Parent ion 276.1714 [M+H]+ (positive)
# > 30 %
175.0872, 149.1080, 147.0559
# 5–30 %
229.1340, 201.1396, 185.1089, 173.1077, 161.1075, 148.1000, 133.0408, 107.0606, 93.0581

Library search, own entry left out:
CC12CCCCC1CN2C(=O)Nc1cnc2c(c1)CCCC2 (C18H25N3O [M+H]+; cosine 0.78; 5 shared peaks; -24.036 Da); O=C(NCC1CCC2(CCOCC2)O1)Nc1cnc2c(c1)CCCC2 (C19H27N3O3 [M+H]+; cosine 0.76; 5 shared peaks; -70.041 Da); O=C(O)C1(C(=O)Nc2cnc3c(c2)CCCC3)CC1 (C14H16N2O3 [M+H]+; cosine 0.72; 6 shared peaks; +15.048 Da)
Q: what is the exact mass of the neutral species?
275.1634
Determine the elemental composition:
C15H21N3O2
Top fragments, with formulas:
175.0872 C10H11N2O+, 149.1080 C9H13N2+, 147.0559 C8H7N2O+
Assigned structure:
NC1(C(=O)Nc2cnc3c(c2)CCCC3)CCOCC1
Instrument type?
Bruker timsTOF Pro 2
Collision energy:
60 eV
Collision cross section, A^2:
170.4
